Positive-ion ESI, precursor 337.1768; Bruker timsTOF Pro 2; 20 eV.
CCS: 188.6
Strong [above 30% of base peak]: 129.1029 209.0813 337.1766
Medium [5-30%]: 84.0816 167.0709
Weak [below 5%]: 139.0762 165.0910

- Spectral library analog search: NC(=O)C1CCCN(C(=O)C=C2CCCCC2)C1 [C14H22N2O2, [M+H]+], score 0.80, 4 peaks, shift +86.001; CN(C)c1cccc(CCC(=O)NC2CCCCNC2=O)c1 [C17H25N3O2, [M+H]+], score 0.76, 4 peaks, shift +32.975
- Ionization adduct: [M+H]+
- Formula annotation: C17H24N2O5
- Molecular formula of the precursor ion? C17H25N2O5+
- Name: 3-(3,4-dimethoxyphenyl)-3-[2-(pyrrolidin-1-yl)acetamido]propanoic acid
- In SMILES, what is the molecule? COc1ccc(C(CC(=O)O)NC(=O)CN2CCCC2)cc1OC
